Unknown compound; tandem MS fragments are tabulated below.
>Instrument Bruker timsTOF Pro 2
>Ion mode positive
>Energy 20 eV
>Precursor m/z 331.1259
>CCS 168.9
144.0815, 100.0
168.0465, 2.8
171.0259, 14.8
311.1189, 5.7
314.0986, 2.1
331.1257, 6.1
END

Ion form [M+H]+; neutral M computed as 331.1259 - 1.0073 = 330.1186.
66 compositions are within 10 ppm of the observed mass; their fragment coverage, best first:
C11H16F2N8S -0.1 ppm, 100%
C15H17F3N2O3 -1.5 ppm, 100%
C18H16F2N2O2 +1.9 ppm, 100%
C10H15FN8O4 -4.3 ppm, 100%
C13H17ClF2N6 +4.5 ppm, 100%
Fragment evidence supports C18H16F2N2O2 and C11H16F2N8S equally; accepted formula C18H16F2N2O2 at +1.9 ppm with RDBE 11.
What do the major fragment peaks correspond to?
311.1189 C18H16FN2O2+, loss of hydrogen fluoride (FH)
171.0259 C8H5F2O2+, loss of C10H12N2
Fragments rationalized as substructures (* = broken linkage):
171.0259 *C(=O)c1ccccc1OC(F)F
These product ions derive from O=C(NCCc1c[nH]c2ccccc12)c1ccccc1OC(F)F, molecular formula C18H16F2N2O2.
